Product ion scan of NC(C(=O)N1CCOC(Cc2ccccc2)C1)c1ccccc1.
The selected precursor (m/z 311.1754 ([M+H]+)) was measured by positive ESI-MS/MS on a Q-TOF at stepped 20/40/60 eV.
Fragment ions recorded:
77.040(0.04) "C6H5+",
79.055(0.08) "C6H7+",
91.055(0.23) "C7H7+",
103.055(0.03) "C8H7+",
105.071(0.14) "C8H9+",
106.066(0.24) "C7H8N+",
115.055(0.02) "C9H7+",
117.067(0.05) "C4H9N2O2+",
132.082(0.03) "C9H10N+",
174.092(0.02) "C11H12NO+",
175.100(0.03) "C11H13NO+",
176.107(0.03) "C11H14NO+",
178.124(0.06) "C11H16NO+",
266.155(1.00) "C18H20NO+",
294.150(0.06) "C19H20NO2+",
311.176(0.04) "C19H23N2O2+"
CCS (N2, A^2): 172.1
